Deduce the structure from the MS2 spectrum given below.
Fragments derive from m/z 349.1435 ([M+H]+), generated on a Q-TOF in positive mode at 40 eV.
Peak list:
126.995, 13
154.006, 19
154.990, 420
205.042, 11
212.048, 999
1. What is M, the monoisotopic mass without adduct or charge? 348.1353
2. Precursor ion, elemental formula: C17H22ClN4O2+
3. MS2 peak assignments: 212.048 C10H11ClNO2+, 154.990 C7H4ClO2+
4. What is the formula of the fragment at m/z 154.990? C7H4ClO2+
5. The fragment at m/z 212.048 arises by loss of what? C7H11N3
6. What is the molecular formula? C17H21ClN4O2
7. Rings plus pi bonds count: 9
8. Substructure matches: amide, benzene ring, aryl chloride
9. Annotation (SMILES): CC(Cn1cncn1)NC(=O)c1cc(Cl)ccc1OC1CCCC1
